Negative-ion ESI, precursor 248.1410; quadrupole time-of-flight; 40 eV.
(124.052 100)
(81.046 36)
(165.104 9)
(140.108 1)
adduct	[M-H]-
neutral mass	249.1477
candidate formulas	C13H19N3O2 (+2.2 ppm), C10H20FN3O3 (-2.4 ppm), C8H20ClN7 (+5.6 ppm); 5 CHNOPSFCl formulas within 10 ppm
formula	C13H19N3O2
fragments	124.052 C5H6N3O-, 81.046 C4H5N2-
rdbe	6
name	2-cyclohexyl-N-(6-methyl-2-oxo-1,2-dihydropyrimidin-4-yl)acetamide
smiles	Cc1cc(NC(=O)CC2CCCCC2)nc(=O)[nH]1
